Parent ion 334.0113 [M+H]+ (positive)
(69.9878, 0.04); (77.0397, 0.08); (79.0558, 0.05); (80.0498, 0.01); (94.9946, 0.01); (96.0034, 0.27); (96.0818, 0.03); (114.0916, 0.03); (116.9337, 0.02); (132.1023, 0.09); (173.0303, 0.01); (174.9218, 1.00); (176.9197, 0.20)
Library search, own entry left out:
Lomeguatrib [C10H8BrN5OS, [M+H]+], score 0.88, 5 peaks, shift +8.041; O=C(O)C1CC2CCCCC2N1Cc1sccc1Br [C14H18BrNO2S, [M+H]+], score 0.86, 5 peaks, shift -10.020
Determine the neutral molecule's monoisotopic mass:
333.0034
Determine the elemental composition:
C12H16BrNO3S
Which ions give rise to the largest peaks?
174.9218 C5H4BrS+, 132.1023 C6H14NO2+, 114.0916 C6H12NO+, 96.0034 C5H4S+, 79.0558 C6H7+, 77.0397 C6H5+
Elucidated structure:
O=C(Cc1cscc1Br)N1C(CO)CCC1CO
Which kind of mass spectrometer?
Bruker timsTOF Pro 2
Energy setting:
60 eV
Collision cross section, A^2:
161.3
